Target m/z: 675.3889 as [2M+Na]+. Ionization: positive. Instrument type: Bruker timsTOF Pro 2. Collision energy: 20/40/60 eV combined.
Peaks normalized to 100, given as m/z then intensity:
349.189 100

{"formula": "C20H26N2O2", "rdbe": "9"}
